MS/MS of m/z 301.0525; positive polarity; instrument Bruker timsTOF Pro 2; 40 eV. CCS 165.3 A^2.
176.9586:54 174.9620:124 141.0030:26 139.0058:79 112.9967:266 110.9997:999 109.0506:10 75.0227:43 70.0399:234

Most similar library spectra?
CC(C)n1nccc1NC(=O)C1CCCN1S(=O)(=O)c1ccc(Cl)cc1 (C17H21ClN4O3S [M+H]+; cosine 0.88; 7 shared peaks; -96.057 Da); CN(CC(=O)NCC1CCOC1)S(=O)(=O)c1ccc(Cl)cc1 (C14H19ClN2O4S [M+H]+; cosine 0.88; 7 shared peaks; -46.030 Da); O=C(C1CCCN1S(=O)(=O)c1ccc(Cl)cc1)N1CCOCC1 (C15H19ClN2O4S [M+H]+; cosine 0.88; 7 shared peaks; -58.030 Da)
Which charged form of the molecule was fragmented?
[M+H]+
Exact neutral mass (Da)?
300.0448
Possible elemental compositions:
C11H13ClN4O2S (+1.5 ppm), C16H9FO5 (+6.1 ppm), C12H11F2N2O3P (-7.7 ppm), C7H17N4O3PS2 (-9.2 ppm); 66 CHNOPSFCl formulas within 10 ppm
Based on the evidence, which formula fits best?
C11H13ClN4O2S
Structure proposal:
CC(Cn1cncn1)NS(=O)(=O)c1ccc(Cl)cc1
